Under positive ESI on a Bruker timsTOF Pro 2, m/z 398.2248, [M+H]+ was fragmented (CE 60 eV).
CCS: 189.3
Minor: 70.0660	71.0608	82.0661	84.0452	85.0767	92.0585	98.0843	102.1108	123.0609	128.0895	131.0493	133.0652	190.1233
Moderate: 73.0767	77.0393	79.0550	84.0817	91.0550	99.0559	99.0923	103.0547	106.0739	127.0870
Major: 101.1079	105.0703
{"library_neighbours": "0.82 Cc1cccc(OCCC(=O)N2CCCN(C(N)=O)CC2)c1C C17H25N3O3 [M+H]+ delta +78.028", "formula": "C23H28FN3O2", "fragments": "127.0870 C6H11N2O+; 105.0703 C8H9+; 103.0547 C8H7+; 101.1079 C5H13N2+; 99.0923 C5H11N2+; 99.0559 C4H7N2O+; 84.0817 C5H10N+; 73.0767 C3H9N2+", "rdbe": "11", "smiles": "c1(F)ccc(CCNC(=O)N2CCCN(C(=O)CCc3ccccc3)CC2)cc1"}
